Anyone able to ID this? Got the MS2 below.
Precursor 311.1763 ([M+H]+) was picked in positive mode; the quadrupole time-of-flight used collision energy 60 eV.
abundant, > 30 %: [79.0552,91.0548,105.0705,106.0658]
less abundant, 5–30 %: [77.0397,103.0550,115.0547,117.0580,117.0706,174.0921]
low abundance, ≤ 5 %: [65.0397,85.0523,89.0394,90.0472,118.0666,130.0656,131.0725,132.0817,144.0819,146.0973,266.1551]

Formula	C19H22N2O2
Smiles	NC(C(=O)N1CCOC(Cc2ccccc2)C1)c1ccccc1
